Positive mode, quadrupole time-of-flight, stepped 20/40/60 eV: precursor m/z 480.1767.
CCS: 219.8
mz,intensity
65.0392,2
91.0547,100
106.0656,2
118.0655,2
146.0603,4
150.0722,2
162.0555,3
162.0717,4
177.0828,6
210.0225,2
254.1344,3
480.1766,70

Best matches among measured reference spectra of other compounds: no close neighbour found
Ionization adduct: [M+H]+
Which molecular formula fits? C26H26FN3O3S
Hallmark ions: 91.0547 = benzyl/tropylium
Structure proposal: c1cc(F)ccc1C1CN(Cc2ccccc2)CC1NS(=O)(=O)c1ccc2c(c1)CCC(=O)N2
What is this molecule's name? rac-N-[(3R,4S)-1-benzyl-4-(4-fluorophenyl)pyrrolidin-3-yl]-2-oxo-1,2,3,4-tetrahydroquinoline-6-sulfonamide
